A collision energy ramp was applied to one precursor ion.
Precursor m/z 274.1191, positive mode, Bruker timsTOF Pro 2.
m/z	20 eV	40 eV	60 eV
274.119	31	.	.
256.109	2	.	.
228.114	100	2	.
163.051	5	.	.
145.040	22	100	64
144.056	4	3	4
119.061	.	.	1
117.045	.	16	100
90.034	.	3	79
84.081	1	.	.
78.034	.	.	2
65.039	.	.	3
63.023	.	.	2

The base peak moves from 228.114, C13H14N3O+, at the lowest energy to 117.045, C7H5N2+, at the highest.
Adduct: [M+H]+
Formula: C14H15N3O3
Name: 1-{imidazo[1,2-a]pyridine-2-amido}cyclopentane-1-carboxylic acid
Smiles: O=C(NC1(C(=O)O)CCCC1)c1cn2ccccc2n1
